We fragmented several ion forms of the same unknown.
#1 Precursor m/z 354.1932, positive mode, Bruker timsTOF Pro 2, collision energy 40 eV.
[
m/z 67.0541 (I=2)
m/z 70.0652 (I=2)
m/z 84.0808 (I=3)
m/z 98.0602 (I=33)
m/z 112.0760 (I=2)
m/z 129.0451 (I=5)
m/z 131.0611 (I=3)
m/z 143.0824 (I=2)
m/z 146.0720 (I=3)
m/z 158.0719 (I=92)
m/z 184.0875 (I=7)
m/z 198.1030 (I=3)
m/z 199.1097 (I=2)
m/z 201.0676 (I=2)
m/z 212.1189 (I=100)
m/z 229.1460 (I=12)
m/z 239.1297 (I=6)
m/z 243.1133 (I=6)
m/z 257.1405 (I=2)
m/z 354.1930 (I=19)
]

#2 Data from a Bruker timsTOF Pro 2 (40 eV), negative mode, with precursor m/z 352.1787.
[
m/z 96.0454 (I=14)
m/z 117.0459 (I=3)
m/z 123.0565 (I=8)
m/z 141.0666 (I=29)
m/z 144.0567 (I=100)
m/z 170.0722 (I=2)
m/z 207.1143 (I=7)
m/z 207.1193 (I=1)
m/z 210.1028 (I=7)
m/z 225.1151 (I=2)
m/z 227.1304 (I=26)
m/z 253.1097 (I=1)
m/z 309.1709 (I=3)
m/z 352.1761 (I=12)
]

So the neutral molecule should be 353.1859 from 354.1932 as [M+H]+; 353.1860 from 352.1787 as [M-H]-.
{"formula": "C19H23N5O2", "fragments": "from the [M-H]- precursor, 227.1304 C13H15N4-, 144.0567 C8H6N3-, 141.0666 C6H9N2O2-, 123.0565 C6H7N2O-, 96.0454 C5H6NO-", "smiles": "O=C1CCCC(C(=O)N2CCCC2CNc2cnc3ccccc3n2)N1"}
